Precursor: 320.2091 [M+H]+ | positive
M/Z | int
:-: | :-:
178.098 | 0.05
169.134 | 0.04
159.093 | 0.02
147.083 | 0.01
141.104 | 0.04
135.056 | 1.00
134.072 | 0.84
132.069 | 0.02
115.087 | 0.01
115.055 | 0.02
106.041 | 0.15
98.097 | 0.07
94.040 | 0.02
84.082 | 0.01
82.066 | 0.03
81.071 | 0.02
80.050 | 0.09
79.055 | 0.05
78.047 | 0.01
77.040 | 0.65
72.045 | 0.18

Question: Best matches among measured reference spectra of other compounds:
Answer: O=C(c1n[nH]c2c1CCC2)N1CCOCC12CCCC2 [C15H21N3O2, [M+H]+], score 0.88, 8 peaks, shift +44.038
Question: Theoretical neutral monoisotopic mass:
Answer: 319.2008
Question: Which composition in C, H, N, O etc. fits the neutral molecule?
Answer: C16H25N5O2
Question: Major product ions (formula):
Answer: 135.056 C7H7N2O+; 134.072 C7H8N3+; 106.041 C5H4N3+; 80.050 C5H6N+; 72.045 C3H6NO+
Question: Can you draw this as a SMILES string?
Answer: C(=O)(N(C)C)N1CCN(C(=O)c2cc(C3CC3)[nH]n2)C(C)(C)C1
Question: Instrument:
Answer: Bruker timsTOF Pro 2
Question: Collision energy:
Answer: 60 eV
